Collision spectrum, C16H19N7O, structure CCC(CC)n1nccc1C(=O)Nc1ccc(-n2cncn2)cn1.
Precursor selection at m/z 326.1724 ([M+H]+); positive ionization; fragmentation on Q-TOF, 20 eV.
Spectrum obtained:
peak_list = [(326.173, 746), (308.163, 122), (256.094, 999), (238.084, 128), (188.057, 45), (165.103, 154), (162.078, 244), (95.024, 167)]
